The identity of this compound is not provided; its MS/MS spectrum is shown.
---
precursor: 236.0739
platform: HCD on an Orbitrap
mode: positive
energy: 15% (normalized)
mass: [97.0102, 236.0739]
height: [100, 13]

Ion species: [M+H]+. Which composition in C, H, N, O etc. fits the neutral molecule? C12H13NO2S. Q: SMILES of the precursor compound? Cc1cc(C(=O)O)c(C)n1Cc1cccs1.
